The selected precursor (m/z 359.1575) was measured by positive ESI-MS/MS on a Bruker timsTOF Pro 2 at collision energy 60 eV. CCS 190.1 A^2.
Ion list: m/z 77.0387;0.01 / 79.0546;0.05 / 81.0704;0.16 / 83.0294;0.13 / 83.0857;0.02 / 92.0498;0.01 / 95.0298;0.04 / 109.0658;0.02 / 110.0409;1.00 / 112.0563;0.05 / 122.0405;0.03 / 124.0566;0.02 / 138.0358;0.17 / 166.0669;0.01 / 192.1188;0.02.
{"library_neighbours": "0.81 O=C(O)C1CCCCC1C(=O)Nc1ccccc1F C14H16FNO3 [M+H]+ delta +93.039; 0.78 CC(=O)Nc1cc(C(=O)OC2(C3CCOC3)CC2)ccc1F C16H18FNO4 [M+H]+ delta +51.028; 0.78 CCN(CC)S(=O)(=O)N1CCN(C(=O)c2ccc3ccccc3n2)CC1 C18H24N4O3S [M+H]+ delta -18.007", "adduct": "[M+H]+", "neutral_mass": "358.1493", "formula": "C20H20F2N2O2", "precursor_ion": "C20H21F2N2O2+", "smiles": "C1CC(C(=O)Nc2ccc(F)cc2)CCC1C(=O)Nc1ccc(F)cc1"}
